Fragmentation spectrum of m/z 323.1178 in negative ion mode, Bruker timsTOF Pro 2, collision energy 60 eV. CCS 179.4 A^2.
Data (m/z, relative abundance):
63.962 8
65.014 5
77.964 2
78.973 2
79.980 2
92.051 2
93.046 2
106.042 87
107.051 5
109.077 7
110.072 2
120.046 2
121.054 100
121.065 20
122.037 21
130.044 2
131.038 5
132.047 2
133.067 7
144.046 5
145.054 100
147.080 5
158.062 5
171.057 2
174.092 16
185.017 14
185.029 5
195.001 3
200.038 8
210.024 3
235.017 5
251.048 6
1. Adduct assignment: [M-H]-
2. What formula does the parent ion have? C14H19N4O3S-
3. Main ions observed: 200.038 C8H10NO3S-, 121.065 C8H9O-, 121.054 C5H5N4-, 106.042 C5H4N3-, 63.962 O2S-
4. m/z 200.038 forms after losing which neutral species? C6H9N3
5. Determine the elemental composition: C14H20N4O3S
6. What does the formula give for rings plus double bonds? 7
7. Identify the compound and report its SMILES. COc1ccc(S(=O)(=O)NCc2cn(C(C)C)nn2)c(C)c1
8. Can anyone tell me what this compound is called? 4-methoxy-2-methyl-N-{[1-(propan-2-yl)-1H-1,2,3-triazol-4-yl]methyl}benzene-1-sulfonamide
